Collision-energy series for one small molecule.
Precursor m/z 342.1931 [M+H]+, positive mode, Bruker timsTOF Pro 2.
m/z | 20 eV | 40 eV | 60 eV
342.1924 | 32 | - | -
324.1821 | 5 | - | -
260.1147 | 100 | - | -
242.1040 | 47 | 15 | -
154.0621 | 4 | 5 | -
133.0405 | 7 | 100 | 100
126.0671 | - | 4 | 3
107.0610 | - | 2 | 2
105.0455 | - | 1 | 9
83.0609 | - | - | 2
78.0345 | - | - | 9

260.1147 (C12H14N5O2+) dominates at low energy and 133.0405 (C7H5N2O+) at high energy.
Q: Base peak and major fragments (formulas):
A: 260.1147 C12H14N5O2+; 242.1040 C12H12N5O+; 133.0405 C7H5N2O+
Q: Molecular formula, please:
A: C18H23N5O2
Q: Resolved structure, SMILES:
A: Cc1c(NC(=O)c2ccc(C#N)n2C)c(=O)n(C2CCCCC2)n1C
Q: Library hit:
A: 5-cyano-N-(2-cyclohexyl-1,5-dimethyl-3-oxo-2,3-dihydro-1H-pyrazol-4-yl)-1-methyl-1H-pyrrole-2-carboxamide
